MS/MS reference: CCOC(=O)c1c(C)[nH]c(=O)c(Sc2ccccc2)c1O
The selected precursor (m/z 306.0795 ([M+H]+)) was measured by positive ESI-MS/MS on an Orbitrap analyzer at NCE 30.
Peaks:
#mz	Relative
306.0798	3
260.0380	100
243.0113	6
200.0013	8
181.9908	24
177.0008	3
153.9958	4
122.0236	5
84.0443	14
